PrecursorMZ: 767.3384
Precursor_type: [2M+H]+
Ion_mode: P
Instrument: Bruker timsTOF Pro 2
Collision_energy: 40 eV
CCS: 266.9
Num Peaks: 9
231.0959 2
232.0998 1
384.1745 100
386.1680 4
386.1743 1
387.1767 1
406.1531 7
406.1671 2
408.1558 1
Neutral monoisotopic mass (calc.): 383.1667
Q: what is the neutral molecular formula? C21H25N3O2S
SMILES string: C1CCCc2cc(-c3csc(NC(=O)C4CCN(C(=O)CC)C4)n3)ccc21
Which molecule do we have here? 1-propanoyl-N-[4-(5,6,7,8-tetrahydronaphthalen-2-yl)-1,3-thiazol-2-yl]pyrrolidine-3-carboxamide
